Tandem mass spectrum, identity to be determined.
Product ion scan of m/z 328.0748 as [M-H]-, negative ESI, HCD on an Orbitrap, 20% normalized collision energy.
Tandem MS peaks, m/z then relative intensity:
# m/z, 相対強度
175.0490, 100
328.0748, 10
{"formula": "C14H14F3N3OS", "smiles": "O=C(NCCn1nc(C(F)(F)F)cc1C1CC1)c1ccsc1"}
